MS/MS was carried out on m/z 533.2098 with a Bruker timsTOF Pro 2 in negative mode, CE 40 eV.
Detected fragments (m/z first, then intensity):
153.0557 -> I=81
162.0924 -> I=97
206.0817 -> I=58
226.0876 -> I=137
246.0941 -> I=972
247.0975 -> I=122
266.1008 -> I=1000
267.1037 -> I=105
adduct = [2M-H]-
neutral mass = 267.1082
formula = C11H16F3NO3
fragments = 266.1008 C11H15F3NO3-; 162.0924 C10H12NO-; 153.0557 C8H9O3-
smiles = CN(CC(F)(F)F)C(=O)C1CCCC(C(=O)O)C1
